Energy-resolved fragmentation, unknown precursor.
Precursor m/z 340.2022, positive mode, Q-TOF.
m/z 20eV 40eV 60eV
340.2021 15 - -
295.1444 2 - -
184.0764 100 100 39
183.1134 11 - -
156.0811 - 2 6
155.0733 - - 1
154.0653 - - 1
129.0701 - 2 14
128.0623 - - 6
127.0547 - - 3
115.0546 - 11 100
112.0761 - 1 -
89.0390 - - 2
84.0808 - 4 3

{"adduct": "[M+H]+", "fragments": "184.0764 C12H10NO+, 183.1134 C9H15N2O2+", "formula": "C20H25N3O2", "smiles": "CCNC(=O)C1CCCN(C(=O)c2ccc(-c3ccccc3)n2C)C1", "name": "N-ethyl-1-(1-methyl-5-phenyl-1H-pyrrole-2-carbonyl)piperidine-3-carboxamide"}
